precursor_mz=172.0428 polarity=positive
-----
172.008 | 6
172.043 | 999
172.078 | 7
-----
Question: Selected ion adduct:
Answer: [M+H]+
Question: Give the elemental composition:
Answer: C7H9NO2S
Question: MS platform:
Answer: Orbitrap ID-X
Question: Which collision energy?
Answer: NCE 15
